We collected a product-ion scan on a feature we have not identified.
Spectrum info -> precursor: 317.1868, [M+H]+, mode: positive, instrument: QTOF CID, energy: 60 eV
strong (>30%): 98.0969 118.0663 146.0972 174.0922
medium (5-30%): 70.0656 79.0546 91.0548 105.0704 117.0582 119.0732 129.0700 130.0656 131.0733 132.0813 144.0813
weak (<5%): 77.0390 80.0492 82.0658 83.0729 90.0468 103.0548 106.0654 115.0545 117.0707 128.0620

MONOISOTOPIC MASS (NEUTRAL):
316.1787
Q: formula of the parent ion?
C18H25N2O3+
Peak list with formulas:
174.0922 C11H12NO+; 146.0972 C10H12N+; 118.0663 C8H8N+; 98.0969 C6H12N+; 91.0548 C7H7+
Write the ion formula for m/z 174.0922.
C11H12NO+
Neutral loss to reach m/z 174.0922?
C7H13NO2
Any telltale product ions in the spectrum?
91.0548 = benzyl/tropylium; 70.0656 = pyrrolinium (proline/pyrrolidine immonium)
Formula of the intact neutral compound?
C18H24N2O3
How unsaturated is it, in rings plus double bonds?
8
What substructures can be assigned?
amide; lactam; alcohol; benzene ring; piperidine
Which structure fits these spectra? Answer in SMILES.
CC1(O)CCCN(C(=O)Cc2cccc(N3CCCC3=O)c2)C1
Identity:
1-{3-[2-(3-hydroxy-3-methylpiperidin-1-yl)-2-oxoethyl]phenyl}pyrrolidin-2-one
